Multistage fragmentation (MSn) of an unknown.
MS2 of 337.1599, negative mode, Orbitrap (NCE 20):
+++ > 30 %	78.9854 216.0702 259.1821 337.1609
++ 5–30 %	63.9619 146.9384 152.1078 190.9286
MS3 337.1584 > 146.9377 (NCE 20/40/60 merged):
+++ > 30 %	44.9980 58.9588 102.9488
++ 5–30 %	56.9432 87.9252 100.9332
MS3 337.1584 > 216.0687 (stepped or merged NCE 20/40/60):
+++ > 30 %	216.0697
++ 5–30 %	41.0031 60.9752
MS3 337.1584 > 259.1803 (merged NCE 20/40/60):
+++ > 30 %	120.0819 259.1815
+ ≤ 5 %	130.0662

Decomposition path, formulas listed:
C17H25N2O3S- -(C8H11N)-> C9H14NO3S-
C17H25N2O3S- -(CH2O2S)-> C16H23N2O-
Adduct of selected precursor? [M-H]-. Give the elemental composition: C17H26N2O3S. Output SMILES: Cc1ccc(C)c(NC(=O)CN(C2CCCCC2)S(C)(=O)=O)c1. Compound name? 2-[cyclohexyl(methylsulfonyl)amino]-N-(2,5-dimethylphenyl)acetamide.
